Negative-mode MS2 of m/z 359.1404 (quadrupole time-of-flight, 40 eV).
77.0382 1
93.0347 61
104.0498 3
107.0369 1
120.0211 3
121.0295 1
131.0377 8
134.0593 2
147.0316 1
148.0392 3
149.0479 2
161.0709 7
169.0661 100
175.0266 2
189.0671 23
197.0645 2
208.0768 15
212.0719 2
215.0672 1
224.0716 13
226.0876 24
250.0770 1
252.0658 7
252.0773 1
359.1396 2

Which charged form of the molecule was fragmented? [M-H]-
Which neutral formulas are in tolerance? C22H20N2O3 (+0.8 ppm), C19H24ClF3O (+2.5 ppm), C17H21ClN6O (+3.2 ppm), C18H16N8O (+8.2 ppm); 86 CHNOPSFCl formulas within 10 ppm
Q: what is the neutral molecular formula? C22H20N2O3
Detected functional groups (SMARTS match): amide; benzene ring
Please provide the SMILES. O=C(CNC(=O)c1ccc(Oc2ccccc2)cc1)NCc1ccccc1
